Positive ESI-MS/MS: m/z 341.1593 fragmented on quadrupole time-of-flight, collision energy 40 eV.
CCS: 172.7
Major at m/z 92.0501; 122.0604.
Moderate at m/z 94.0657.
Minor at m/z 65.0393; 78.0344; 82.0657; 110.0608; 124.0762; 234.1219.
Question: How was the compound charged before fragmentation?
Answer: [M+H]+
Question: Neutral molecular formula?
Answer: C16H19F3N4O
Question: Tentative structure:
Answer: COc1ncccc1CN1CCC(c2nc(C(F)(F)F)c[nH]2)CC1
